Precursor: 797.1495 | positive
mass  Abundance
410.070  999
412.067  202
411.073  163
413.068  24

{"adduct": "[2M+Na]+", "formula": "C16H16ClF2N3O4", "instrument": "Bruker timsTOF Pro 2", "collision_energy": "20 eV", "ccs": "258.6"}
